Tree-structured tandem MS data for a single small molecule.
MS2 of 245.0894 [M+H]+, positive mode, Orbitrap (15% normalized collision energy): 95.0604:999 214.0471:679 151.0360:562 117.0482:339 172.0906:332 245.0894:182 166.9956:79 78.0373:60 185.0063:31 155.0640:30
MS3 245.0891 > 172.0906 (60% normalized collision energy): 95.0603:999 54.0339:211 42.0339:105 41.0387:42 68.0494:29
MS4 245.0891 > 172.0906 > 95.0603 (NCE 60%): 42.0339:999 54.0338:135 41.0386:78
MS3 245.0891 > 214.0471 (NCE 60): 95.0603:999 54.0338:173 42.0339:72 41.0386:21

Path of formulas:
C9H17N4S2+ -(C2H3NS)-> C7H14N3S+ -(C2H7NS)-> C5H7N2+
C9H17N4S2+ -(CH5N)-> C8H12N3S2+
Question: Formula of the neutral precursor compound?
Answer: C9H16N4S2
Question: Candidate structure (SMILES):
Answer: CN=C(S)NCCSCc1nc[nH]c1C
Question: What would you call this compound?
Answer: Metiamide
